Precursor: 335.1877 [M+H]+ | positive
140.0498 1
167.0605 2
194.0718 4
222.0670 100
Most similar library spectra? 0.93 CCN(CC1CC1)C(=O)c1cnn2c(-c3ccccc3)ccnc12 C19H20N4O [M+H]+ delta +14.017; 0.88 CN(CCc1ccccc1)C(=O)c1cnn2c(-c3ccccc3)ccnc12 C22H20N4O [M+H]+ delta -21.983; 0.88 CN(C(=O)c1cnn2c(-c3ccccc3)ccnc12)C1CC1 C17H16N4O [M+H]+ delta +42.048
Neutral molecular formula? C20H22N4O
Elemental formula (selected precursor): C20H23N4O+
Resolved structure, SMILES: CC(C)N(C(=O)c1cnn2c(-c3ccccc3)ccnc12)C1CCC1
Instrument: Bruker timsTOF Pro 2
Collision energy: 40 eV
CCS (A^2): 183.2
